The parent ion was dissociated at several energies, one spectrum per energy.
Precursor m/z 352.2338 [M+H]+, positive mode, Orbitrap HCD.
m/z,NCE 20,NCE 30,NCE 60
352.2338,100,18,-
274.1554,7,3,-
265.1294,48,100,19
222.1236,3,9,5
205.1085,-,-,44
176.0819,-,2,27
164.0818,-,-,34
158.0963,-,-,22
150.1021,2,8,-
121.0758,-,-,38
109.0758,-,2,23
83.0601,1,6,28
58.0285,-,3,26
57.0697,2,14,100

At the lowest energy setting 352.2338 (C17H30N5O3+) is the base peak; at the highest, 57.0697 (C4H9+) is.
FORMULA: C17H29N5O3
SMILES: COCC(=O)NC1CN(C(=O)N(C)CC(C)C)CC1c1nccn1C
